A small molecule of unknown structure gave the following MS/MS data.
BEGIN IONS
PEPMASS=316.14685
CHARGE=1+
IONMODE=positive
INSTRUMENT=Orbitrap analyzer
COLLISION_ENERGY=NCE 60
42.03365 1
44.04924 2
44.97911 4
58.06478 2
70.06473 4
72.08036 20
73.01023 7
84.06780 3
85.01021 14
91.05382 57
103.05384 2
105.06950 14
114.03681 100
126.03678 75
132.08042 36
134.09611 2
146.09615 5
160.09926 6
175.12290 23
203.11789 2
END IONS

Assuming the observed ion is [M+H]+, M is 316.14685 - 1.0073 = 315.1396 Da.
18 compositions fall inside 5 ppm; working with C17H21N3OS (-3.0 ppm; RDBE 9).
Product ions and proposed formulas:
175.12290 C11H15N2+, loss of C6H7NOS
160.09926 C10H12N2+, loss of C7H10NOS
146.09615 C10H12N+, loss of C7H10N2OS
132.08042 C9H10N+, loss of C8H12N2OS
126.03678 C6H8NS+, loss of C11H14N2O
114.03681 C5H8NS+, loss of C12H14N2O
105.06950 C8H9+, loss of C9H13N3OS
91.05382 C7H7+, loss of C10H15N3OS; benzyl/tropylium
72.08036 C4H10N+, loss of C13H12N2OS
In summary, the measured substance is Cc1nc(C)c(CN2CCN(Cc3ccccc3)C(=O)C2)s1, of composition C17H21N3OS.
